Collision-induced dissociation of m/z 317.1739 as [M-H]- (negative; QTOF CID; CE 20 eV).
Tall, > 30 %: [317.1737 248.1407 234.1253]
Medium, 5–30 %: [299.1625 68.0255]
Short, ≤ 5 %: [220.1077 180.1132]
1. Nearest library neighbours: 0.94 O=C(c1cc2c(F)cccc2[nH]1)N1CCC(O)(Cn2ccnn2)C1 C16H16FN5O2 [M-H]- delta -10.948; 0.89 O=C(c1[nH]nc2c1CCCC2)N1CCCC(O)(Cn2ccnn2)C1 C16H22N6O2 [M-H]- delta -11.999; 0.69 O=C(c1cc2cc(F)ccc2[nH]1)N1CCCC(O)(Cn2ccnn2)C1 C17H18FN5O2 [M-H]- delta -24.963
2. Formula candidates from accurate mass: C10H25F3N6S (-0.5 ppm), C15H22N6O2 (+2.4 ppm), C9H24F2N6O4 (-4.8 ppm), C14H26N2O6 (+6.6 ppm), C16H27FO5 (-9.7 ppm); 25 CHNOPSFCl formulas within 10 ppm
3. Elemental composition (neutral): C15H22N6O2
4. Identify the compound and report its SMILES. n1(CC2(O)CCN(C(=O)c3cc(C(C)(C)C)n[nH]3)C2)ccnn1
